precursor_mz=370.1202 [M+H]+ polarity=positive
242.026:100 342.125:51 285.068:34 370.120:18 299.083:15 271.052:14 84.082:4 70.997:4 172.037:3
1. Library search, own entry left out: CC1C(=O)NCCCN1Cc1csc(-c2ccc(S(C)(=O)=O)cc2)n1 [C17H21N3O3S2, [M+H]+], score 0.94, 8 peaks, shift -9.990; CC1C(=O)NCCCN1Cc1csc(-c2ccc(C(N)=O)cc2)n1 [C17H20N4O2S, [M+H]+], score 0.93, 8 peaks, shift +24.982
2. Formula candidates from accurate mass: C17H18F3N3OS (+1.8 ppm), C20H12FN7 (-2.4 ppm), C14H20ClN7OS (-2.5 ppm), C9H23ClF2N5O4P (-4.1 ppm), C12H13F2N9O3 (+5.4 ppm); 109 CHNOPSFCl formulas within 10 ppm
3. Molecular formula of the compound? C17H18F3N3OS
4. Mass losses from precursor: CO (carbon monoxide) to 342.125
5. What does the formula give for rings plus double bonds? 9
6. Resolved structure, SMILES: CC1C(=O)NCCCN1Cc1csc(-c2ccc(C(F)(F)F)cc2)n1
7. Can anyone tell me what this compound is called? 3-methyl-4-({2-[4-(trifluoromethyl)phenyl]-1,3-thiazol-4-yl}methyl)-1,4-diazepan-2-one
8. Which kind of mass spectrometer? Bruker timsTOF Pro 2
9. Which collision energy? 20/40/60 eV combined
10. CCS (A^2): 184.2
